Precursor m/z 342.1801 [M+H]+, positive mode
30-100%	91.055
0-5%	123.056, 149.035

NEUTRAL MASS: 341.1739
CANDIDATE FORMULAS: C14H32ClN3S2 (+0.6 ppm), C16H27ClF3NO (-1.5 ppm), C19H23N3O3 (-3.3 ppm), C17H22F3N3O (+3.9 ppm), C10H19F4N9 (+8.4 ppm); 40 CHNOPSFCl formulas within 10 ppm
FORMULA: C19H23N3O3
SMILES: CC1(NC(=O)Nc2ccnc(OCc3ccccc3)c2)CCOCC1
INSTRUMENT: Bruker timsTOF Pro 2
COLLISION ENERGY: 60 eV
CCS: 189.5
